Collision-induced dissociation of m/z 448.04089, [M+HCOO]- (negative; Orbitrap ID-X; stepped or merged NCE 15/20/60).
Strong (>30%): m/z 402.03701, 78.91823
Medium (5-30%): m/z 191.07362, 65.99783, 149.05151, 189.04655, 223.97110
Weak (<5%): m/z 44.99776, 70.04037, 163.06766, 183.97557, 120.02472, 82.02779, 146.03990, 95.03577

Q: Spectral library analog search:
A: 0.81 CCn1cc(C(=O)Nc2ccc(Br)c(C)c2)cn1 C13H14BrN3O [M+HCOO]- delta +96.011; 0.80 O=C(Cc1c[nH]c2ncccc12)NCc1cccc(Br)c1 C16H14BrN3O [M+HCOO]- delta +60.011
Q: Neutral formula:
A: C17H15BrFN5O
Q: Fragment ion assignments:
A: 402.03701 C17H14BrFN5O-; 191.07362 C9H8FN4-; 189.04655 C10H6FN2O-; 183.97557 C7H7BrN-; 78.91823 Br-
Q: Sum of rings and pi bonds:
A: 12
Q: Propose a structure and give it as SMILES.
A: Cc1ccc(NC(=O)c2nnn(Cc3ccc(F)cc3)c2N)c(Br)c1
